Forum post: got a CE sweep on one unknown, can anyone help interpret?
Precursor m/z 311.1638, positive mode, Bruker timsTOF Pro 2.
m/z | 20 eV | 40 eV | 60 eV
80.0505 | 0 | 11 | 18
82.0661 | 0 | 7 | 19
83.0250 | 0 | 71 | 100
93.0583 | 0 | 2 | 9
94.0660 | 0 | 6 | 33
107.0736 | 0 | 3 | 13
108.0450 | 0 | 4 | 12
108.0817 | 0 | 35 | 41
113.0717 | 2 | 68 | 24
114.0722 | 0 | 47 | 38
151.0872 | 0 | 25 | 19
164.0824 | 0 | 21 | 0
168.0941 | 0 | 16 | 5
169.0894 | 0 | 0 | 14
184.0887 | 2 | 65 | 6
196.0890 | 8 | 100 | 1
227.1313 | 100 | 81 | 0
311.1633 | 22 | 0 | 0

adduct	[M+H]+
fragments	227.1313 C10H16FN4O+, 196.0890 C9H11FN3O+, 184.0887 C8H11FN3O+, 169.0894 C7H10FN4+, 168.0941 C8H11FN3+, 164.0824 C8H10N3O+, 114.0722 C6H9FN+, 82.0661 C5H8N+
formula	C13H19FN6O2
smiles	Cc1noc(CN(C)CC2CC(F)CN2c2nnc(C)o2)n1
